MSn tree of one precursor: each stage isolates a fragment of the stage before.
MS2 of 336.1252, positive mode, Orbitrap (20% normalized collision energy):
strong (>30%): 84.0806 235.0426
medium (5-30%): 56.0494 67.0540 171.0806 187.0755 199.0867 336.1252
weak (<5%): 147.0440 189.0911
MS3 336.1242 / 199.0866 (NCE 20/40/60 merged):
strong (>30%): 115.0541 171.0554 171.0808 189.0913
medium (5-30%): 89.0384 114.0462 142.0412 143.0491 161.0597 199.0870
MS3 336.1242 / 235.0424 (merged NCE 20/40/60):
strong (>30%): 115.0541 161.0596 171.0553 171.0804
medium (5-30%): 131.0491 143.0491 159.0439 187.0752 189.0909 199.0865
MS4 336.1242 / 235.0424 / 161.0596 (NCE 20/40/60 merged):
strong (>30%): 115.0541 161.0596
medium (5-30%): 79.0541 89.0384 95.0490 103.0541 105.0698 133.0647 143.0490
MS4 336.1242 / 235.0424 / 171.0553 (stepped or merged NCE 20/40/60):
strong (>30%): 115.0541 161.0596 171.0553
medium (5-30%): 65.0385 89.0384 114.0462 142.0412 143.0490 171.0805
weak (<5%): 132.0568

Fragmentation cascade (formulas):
C17H22NO4S+, minus C5H11NO gives C12H11O3S+
How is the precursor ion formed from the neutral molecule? [M+H]+
What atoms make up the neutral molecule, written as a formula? C17H21NO4S
Write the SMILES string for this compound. CCOc1ccc2cc(S(=O)(=O)NCC3CCCO3)ccc2c1
Give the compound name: 6-ethoxy-N-(oxolan-2-ylmethyl)naphthalene-2-sulfonamide
